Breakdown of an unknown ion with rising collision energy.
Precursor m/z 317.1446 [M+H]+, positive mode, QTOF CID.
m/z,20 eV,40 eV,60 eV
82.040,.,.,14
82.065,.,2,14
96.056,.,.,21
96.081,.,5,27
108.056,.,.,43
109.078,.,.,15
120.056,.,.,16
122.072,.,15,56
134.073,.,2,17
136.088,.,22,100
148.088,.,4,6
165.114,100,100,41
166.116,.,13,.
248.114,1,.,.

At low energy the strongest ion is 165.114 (C8H13N4+), but at high energy 136.088 (C7H10N3+) outgrows it.
1. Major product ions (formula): 165.114 C8H13N4+, 136.088 C7H10N3+, 134.073 C7H8N3+, 122.072 C6H8N3+, 120.056 C6H6N3+, 109.078 C6H9N2+, 108.056 C5H6N3+, 96.081 C6H10N+
2. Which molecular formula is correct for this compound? C11H15F3N8
3. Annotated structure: FC(F)(F)Cn1nnnc1CN1CCCCC1c1nc[nH]n1
